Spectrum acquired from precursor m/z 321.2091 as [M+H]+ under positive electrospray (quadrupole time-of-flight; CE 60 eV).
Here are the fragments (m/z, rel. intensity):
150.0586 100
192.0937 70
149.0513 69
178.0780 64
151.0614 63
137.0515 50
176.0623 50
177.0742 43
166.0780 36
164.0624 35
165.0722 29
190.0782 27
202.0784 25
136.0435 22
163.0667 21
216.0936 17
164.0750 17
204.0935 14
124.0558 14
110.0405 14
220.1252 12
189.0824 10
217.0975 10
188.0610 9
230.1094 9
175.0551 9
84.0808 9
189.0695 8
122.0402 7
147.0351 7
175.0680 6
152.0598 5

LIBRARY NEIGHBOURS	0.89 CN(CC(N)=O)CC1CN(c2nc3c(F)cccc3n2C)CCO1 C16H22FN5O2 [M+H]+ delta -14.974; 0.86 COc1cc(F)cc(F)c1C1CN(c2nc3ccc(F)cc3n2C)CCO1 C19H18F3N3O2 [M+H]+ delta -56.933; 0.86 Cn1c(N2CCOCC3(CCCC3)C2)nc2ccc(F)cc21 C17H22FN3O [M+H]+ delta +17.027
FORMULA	C17H25FN4O
PRECURSOR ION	C17H26FN4O+
FRAGMENTS	192.0937 C10H11FN3+; 150.0586 C8H7FN2+; 149.0513 C8H6FN2+
RDBE	7
GROUPS	alcohol; tertiary amine; benzene ring; piperazine; imidazole; aryl fluoride
SMILES	CCC1CN(c2nc3ccc(F)cc3n2C)CCN1CC(C)O
NAME	1-[2-ethyl-4-(6-fluoro-1-methyl-1H-1,3-benzodiazol-2-yl)piperazin-1-yl]propan-2-ol
